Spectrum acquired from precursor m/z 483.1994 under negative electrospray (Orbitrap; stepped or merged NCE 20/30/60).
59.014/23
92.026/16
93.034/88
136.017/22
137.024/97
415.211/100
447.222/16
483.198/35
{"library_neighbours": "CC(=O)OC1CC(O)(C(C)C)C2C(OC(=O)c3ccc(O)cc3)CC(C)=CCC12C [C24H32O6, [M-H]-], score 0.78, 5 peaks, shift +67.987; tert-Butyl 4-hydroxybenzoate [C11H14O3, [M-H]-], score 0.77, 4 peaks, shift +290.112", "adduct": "[M+Cl]-", "formula": "C21H36O10", "fragments": "447.222 C21H35O10-; 137.024 C7H5O3-; 136.017 C7H4O3-; 93.034 C6H5O-; 59.014 C2H3O2-", "diagnostic_ions": "59.014 = acetate or sugar cross-ring ion", "class": "Terpene glycosides", "groups": "alcohol; glycoside; prenyl", "smiles": "CC(C)=CCCC(C)=CCOC1OC(COC2OCC(O)(CO)C2O)C(O)C(O)C1O", "main_family": "Hypoxidaceae"}
